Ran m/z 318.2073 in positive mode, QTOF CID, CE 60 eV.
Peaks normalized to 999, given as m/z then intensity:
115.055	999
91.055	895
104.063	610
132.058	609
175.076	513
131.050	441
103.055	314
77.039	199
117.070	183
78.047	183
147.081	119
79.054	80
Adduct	[M+H]+
Formula	C19H27NO3
Groups	amide; alcohol; methoxy; benzene ring; pyrrolidine
Smiles	CCCC1(CO)CCN(C(=O)c2ccc(OC)c(C3CC3)c2)C1
